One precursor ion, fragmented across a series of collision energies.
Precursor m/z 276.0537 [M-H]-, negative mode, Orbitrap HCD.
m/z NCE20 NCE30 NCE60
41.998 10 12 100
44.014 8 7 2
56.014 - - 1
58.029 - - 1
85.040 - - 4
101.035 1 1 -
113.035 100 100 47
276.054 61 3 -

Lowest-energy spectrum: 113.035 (C4H5N2O2-) on top. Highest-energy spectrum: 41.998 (CNO-) on top.
{"fragments": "113.035 C4H5N2O2-; 41.998 CNO-", "formula": "C13H12ClN3O2", "smiles": "CN1C(=O)NC(Cc2c[nH]c3c(Cl)cccc23)C1=O", "name": "Necrostatin 2"}
